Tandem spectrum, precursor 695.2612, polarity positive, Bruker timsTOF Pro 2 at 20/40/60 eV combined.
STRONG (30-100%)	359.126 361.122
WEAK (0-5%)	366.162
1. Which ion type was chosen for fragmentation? [2M+Na]+
2. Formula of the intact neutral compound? C16H21ClN4O2
